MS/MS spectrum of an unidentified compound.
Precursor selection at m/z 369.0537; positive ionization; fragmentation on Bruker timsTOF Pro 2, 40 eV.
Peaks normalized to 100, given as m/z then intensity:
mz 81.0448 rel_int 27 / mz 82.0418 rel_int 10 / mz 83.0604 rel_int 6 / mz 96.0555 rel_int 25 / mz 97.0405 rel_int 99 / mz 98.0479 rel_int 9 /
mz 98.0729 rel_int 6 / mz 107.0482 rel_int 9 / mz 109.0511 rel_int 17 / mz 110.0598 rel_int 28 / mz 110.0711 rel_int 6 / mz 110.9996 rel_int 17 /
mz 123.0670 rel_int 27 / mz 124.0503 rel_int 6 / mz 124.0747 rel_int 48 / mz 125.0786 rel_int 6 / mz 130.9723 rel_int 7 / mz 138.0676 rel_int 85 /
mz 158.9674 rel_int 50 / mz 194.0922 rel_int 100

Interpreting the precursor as [M+H]+ gives M = 369.0537 - 1.0073, i.e. 368.0464 Da.
formula_candidates=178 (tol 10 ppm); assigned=C13H13ClN6O3S; error=+1.6 ppm; rdbe=10
Fragment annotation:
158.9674 C6H4ClOS+, loss of C7H10N6O2
110.9996 C6H4Cl+, loss of C7H10N6O3S
97.0405 C4H5N2O+, loss of C9H9ClN4O2S
96.0555 C4H6N3+, loss of C9H8ClN3O3S
81.0448 C4H5N2+, loss of C9H9ClN4O3S
Substructure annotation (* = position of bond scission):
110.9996 *c1ccc(Cl)cc1
97.0405 *Cc1noc(C)n1
96.0555 *Cn1nnc(*)c1C
So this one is 4-chloro-N-{5-methyl-1-[(5-methyl-1,2,4-oxadiazol-3-yl)methyl]-1H-1,2,3-triazol-4-yl}benzene-1-sulfonamide, C13H13ClN6O3S, with SMILES c1cc(S(=O)(=O)Nc2nnn(Cc3noc(C)n3)c2C)ccc1Cl.
